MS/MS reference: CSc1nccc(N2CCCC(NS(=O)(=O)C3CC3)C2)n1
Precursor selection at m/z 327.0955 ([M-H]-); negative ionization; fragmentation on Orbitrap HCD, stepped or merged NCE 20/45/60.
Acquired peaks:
63.962,85 [O2S-]  64.970,44 [HO2S-]  79.981,164 [H2NO2S-]  105.001,181 [C3H5O2S-]  120.012,593  140.028,87  154.044,57  166.044,48
223.101,111 [C10H15N4S-]  327.095,1000 [C13H19N4O2S2-]
